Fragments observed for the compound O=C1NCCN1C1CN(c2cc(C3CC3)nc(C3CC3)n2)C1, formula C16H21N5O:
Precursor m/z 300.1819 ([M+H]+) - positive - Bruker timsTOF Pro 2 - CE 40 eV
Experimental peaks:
+++ (>30%)	188.119
++ (5-30%)	92.050 214.134 300.182
+ (<5%)	94.066 121.077 147.092 159.092 173.096 176.119 202.134
